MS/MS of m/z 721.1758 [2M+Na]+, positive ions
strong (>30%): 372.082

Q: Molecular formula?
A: C18H14F3NO3
Q: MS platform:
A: Bruker timsTOF Pro 2
Q: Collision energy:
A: 20 eV
Q: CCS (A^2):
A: 247.2
